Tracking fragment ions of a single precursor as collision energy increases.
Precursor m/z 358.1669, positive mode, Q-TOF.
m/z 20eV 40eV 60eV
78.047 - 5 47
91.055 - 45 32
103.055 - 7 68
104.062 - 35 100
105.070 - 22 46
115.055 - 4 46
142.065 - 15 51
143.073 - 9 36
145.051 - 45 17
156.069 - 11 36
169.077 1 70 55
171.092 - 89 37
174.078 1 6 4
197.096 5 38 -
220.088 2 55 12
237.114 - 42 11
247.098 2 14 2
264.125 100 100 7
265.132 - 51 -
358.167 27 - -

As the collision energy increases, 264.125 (C15H14N5+) gives way to 104.062 (C8H8+) as the dominant ion.
1. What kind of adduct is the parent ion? [M+H]+
2. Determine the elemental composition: C21H19N5O
3. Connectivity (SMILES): c1ccc(OCc2cccc(CNc3cncc(-n4cccn4)n3)c2)cc1
